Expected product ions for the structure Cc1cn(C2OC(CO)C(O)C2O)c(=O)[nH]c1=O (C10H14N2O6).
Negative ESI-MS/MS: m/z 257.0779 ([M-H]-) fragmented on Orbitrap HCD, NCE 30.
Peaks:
strong (>30%): 41.998
medium (5-30%): 124.040 125.035 167.046
